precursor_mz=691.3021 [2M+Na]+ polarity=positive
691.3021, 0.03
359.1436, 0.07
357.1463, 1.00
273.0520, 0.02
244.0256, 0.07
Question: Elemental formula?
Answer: C17H23ClN4O
Question: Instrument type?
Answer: Bruker timsTOF Pro 2
Question: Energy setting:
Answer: 20/40/60 eV combined
Question: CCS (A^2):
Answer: 255.4
